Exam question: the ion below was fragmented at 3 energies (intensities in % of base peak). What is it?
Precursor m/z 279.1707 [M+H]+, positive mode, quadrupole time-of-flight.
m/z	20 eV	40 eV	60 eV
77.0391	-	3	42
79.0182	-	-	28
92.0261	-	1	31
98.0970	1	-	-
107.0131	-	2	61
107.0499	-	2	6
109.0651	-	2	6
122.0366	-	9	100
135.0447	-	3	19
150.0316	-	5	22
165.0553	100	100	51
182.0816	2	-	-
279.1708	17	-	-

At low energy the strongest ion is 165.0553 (C9H9O3+), but at high energy 122.0366 (C7H6O2+) outgrows it.
Which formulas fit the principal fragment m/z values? 165.0553 C9H9O3+, 150.0316 C8H6O3+, 135.0447 C8H7O2+, 122.0366 C7H6O2+, 92.0261 C6H4O+, 79.0182 C5H3O+, 77.0391 C6H5+. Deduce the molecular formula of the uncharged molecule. C15H22N2O3. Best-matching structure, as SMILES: COc1ccc(C(=O)NC2CCNCC2C)c(OC)c1.
